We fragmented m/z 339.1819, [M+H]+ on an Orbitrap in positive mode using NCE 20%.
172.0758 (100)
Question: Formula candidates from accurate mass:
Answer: C16H31FO2S2 (-1.0 ppm), C19H22N4O2 (+1.0 ppm), C11H23F5N4O2 (+1.5 ppm), C17H27N2O3P (-3.9 ppm), C15H30O6S (-5.0 ppm); 21 CHNOPSFCl formulas within 5 ppm
Question: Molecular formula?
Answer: C19H22N4O2
Question: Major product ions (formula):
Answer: 172.0758 C11H10NO+
Question: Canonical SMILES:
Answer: C(C)n1cc(C(=O)N2CCCC(c3nc(C)no3)C2)c2ccccc21
